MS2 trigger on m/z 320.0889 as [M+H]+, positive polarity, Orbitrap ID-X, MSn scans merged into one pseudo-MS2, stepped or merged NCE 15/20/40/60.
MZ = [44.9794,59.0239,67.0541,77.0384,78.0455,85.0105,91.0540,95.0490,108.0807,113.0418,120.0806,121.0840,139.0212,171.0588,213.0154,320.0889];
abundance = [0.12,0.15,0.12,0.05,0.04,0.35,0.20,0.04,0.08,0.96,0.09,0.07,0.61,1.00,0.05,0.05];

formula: C15H17N3OS2
smiles: CCc1cc(C(=O)NNC(=S)NCc2ccccc2)cs1
